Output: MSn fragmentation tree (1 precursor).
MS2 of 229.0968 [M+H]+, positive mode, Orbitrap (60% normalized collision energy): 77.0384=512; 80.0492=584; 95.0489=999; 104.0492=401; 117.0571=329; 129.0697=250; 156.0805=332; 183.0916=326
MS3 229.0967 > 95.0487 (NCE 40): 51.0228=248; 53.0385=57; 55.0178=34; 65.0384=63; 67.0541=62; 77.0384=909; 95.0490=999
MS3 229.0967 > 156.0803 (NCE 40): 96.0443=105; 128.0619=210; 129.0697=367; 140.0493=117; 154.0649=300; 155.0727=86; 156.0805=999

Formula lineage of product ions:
C13H13N2O2+ -(C2H3NO2)-> C11H10N+
What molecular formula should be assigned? C13H12N2O2. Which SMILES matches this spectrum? O=C(O)C1CC1c1cnn(-c2ccccc2)c1.
